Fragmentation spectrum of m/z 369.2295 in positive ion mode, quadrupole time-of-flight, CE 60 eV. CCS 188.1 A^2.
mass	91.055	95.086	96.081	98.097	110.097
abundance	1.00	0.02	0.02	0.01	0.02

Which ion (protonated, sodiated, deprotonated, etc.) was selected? [M+H]+. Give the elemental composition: C21H28N4O2. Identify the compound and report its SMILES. Cc1noc(C)c1NC(=O)N1CCC2(CCCN(Cc3ccccc3)C2)C1.
